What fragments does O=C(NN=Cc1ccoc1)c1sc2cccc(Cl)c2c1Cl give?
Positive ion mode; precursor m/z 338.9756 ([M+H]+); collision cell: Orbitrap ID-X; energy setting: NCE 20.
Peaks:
High, 30-100% at m/z 338.9761 [C14H9Cl2N2O2S+] 228.9279 [C9H3Cl2OS+] 94.0287 [C5H4NO+].
Mid, 5-30% at m/z 137.0346 [C6H5N2O2+].
Low, 0-5% at m/z 227.9441 [C9H4Cl2NS+] 202.9485 [C8H5Cl2S+].
